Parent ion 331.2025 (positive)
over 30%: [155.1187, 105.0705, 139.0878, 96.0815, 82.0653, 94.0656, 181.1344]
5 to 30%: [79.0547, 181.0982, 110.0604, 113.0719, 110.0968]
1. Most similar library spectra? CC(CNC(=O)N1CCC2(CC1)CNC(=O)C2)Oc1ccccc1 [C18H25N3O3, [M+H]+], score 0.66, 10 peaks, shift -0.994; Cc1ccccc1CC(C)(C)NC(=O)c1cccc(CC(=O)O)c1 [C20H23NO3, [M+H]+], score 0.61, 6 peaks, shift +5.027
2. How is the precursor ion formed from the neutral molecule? [M+H]+
3. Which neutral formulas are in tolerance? C17H31O4P (-2.3 ppm), C19H26N2O3 (+2.7 ppm), C9H27FN8O2S (-2.9 ppm), C19H26F4 (-5.6 ppm); 25 CHNOPSFCl formulas within 10 ppm
4. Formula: C19H26N2O3
5. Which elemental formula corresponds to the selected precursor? C19H27N2O3+
6. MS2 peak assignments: 181.1344 C10H17N2O+, 155.1187 C8H15N2O+, 139.0878 C7H11N2O+, 105.0705 C8H9+, 96.0815 C6H10N+, 94.0656 C6H8N+, 82.0653 C5H8N+, 79.0547 C6H7+
7. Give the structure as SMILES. Cc1ccc(OCCC(=O)N2CCC3(CC2)CNC(=O)C3)cc1C
8. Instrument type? Bruker timsTOF Pro 2
9. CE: 60 eV
10. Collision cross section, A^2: 192.2
